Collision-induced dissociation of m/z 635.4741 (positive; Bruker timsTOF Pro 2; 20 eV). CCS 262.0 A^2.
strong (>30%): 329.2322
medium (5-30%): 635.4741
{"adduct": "[2M+Na]+", "neutral_mass": "306.2420", "formula": "C17H30N4O", "fragments": "329.2322 C17H30N4NaO+"}
